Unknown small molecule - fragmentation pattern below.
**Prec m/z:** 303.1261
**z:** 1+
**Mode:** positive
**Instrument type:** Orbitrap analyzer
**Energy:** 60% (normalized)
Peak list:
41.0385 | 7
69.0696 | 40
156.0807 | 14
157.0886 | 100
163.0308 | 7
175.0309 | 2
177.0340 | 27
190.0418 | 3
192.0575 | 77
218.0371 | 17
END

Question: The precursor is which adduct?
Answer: [M+H]+
Question: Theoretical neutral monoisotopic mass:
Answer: 302.1186
Question: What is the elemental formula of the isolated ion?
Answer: C17H20ClN2O+
Question: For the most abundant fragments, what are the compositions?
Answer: 192.0575 C11H11ClN+, 157.0886 C11H11N+, 69.0696 C5H9+
Question: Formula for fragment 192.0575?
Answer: C11H11ClN+
Question: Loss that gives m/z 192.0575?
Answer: C6H9NO
Question: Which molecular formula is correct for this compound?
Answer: C17H19ClN2O
Question: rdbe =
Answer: 9
Question: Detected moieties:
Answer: amide; benzene ring; aryl chloride
Question: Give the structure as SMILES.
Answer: Cc1[nH]c(-c2ccc(Cl)cc2)cc1C(=O)NC1CCCC1
